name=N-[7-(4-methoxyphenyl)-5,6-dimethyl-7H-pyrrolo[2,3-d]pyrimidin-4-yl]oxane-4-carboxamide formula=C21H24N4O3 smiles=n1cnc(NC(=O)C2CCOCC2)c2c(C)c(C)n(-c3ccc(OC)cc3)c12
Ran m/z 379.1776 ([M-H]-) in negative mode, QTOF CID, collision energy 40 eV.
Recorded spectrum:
# big peaks, over 30%
279.090 [C15H11N4O2-] 267.126 [C15H15N4O-] 252.102
# mid-size peaks, 5 to 30%
379.178 [C21H23N4O3-] 237.079 [C13H9N4O-]
# small peaks, up to 5%
264.068 159.067 [C8H7N4-]
Ion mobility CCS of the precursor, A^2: 204.8
